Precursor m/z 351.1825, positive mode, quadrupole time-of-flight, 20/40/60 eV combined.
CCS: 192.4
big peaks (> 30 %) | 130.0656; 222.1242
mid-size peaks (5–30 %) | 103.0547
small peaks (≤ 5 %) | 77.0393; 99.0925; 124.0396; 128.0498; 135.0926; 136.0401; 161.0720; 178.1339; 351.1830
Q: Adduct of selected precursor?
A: [M+H]+
Q: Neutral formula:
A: C20H22N4O2
Q: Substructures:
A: carboxylic acid, tertiary amine, benzene ring, pyridine, indole, piperazine
Q: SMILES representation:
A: c1ccc2cc(CN3CCN(Cc4ncccc4C(=O)O)CC3)[nH]c2c1
